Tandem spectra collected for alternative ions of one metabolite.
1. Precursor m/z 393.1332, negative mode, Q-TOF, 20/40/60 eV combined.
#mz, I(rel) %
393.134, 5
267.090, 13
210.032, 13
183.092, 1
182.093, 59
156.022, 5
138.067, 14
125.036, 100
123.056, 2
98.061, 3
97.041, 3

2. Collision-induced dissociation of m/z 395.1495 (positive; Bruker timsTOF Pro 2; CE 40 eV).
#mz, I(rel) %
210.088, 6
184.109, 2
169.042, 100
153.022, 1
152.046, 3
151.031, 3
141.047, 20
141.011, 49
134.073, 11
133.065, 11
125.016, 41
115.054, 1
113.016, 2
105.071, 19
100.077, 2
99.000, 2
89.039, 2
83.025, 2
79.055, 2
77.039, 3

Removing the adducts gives 394.1405 from 393.1332 as [M-H]-; 394.1422 from 395.1495 as [M+H]+.
FORMULA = C18H23ClN4O4
FRAGMENTS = from the [M+H]+ precursor, 169.042 C9H10ClO+, 141.047 C8H10Cl+, 141.011 C7H6ClO+, 125.016 C7H6Cl+, 105.071 C8H9+
SMILES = C(C)Oc1cc(Cl)ccc1CNC(=O)N1CC(C)OC(c2nc(C)no2)C1
